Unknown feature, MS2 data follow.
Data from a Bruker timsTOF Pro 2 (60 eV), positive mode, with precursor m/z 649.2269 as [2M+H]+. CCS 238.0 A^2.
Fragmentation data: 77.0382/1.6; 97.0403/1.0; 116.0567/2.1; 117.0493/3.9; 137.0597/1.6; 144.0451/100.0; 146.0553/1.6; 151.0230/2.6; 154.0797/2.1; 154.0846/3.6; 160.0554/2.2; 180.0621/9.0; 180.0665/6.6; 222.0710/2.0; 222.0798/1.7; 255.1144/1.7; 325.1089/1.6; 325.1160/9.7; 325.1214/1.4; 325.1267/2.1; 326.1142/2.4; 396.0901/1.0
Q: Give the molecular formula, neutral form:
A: C16H15F3N2O2
Q: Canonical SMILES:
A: O=C(c1cc(-c2ccccc2)no1)N1CCCC(C(F)(F)F)C1
